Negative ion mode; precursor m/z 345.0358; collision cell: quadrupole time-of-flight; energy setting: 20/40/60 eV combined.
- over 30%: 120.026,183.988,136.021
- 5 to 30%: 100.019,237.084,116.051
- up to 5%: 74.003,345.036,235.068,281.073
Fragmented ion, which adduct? [M-H]-
Monoisotopic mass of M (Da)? 346.0424
For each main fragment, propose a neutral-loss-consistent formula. 183.988 C7H3FNO2S-, 120.026 C7H3FN-, 116.051 C8H6N-, 100.019 C7H2N-
Formula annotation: C16H11FN2O4S
rdbe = 12
Substance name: 1-(4-cyano-3-fluorobenzenesulfonyl)-2,3-dihydro-1H-indole-2-carboxylic acid
Q: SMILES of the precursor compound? c1cc(C#N)c(F)cc1S(=O)(=O)N1c2ccccc2CC1C(=O)O
